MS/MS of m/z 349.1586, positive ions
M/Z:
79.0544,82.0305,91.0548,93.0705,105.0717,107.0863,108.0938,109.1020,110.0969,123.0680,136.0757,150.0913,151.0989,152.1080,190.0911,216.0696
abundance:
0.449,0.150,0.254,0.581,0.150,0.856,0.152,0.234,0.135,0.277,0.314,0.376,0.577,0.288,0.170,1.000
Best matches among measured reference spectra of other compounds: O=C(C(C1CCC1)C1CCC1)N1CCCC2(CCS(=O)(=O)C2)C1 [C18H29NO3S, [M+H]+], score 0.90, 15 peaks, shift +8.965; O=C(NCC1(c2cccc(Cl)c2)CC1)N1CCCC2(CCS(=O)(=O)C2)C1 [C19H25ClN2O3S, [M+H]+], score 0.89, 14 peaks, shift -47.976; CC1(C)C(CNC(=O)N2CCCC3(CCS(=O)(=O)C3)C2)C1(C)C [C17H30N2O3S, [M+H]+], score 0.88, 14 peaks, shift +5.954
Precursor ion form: [M+H]+
Molecular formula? C18H24N2O3S
Exercise: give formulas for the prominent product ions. 216.0696 C9H14NO3S+; 151.0989 C9H13NO+; 107.0863 C8H11+; 93.0705 C7H9+; 79.0544 C6H7+
What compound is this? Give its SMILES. C=C(CNC(=O)N1CCCC2(CCS(=O)(=O)C2)C1)c1ccccc1
Instrument: Bruker timsTOF Pro 2
Collision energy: 40 eV
Collision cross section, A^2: 172.5
